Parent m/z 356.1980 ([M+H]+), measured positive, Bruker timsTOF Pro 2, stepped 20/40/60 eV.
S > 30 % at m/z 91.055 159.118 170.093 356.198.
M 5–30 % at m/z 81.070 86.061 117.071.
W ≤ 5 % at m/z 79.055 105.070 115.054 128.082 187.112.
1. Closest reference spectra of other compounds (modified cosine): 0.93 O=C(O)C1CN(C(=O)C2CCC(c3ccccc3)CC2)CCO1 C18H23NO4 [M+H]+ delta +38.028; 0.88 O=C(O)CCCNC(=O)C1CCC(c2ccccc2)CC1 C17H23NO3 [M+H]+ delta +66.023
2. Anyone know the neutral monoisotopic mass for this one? 355.1896
3. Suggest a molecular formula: C20H25N3O3
4. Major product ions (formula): 170.093 C7H12N3O2+, 159.118 C12H15+, 91.055 C7H7+
5. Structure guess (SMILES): Cc1nc(C2CN(C(=O)C3CCC(c4ccccc4)CC3)CCO2)no1
